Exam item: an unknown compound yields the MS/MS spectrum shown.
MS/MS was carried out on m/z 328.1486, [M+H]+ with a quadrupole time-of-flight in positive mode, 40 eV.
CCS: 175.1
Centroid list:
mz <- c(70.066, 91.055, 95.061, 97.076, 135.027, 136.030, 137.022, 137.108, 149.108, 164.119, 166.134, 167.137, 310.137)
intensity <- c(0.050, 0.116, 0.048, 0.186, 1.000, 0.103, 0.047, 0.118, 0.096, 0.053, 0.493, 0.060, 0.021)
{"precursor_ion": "C18H22N3OS+", "formula": "C18H21N3OS", "groups": "amide, thioether, benzene ring, piperidine, pyrazole", "smiles": "Cc1cc(C2CCCN(C(=O)C3CSc4ccccc43)C2)n[nH]1"}
